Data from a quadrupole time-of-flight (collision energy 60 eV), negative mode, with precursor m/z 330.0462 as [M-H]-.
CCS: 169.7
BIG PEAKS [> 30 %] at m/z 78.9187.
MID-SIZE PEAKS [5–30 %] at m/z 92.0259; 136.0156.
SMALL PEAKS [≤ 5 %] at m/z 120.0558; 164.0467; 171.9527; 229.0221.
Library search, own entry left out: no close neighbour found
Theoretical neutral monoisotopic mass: 331.0532
Formula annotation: C12H18BrN3O3
What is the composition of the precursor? C12H17BrN3O3-
double_bond_equivalents: 5
Q: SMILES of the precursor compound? CCOC(=O)c1ncc(Br)c(NCC(C)(C)CO)n1
